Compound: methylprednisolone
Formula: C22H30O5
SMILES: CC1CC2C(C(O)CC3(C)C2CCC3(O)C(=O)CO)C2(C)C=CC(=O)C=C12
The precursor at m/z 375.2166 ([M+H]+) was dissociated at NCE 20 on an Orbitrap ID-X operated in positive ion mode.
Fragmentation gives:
mz: [135.0802, 161.0959, 185.0959, 187.1116, 211.1115, 213.1272, 237.1270, 251.1425, 253.1581, 277.1584, 279.1739, 293.1897, 303.1739, 321.1844, 339.1948, 357.2051]
intensity: [64, 100, 49, 38, 16, 15, 16, 25, 66, 13, 32, 19, 29, 38, 32, 45]
assignment: ["C9H11O+", "C11H13O+", "C13H13O+", "C13H15O+", "C15H15O+", "C15H17O+", "C17H17O+", "C18H19O+", "C18H21O+", "C20H21O+", "C20H23O+", "C21H25O+", "C22H23O+", "C22H25O2+", "C22H27O3+", "C22H29O4+"]
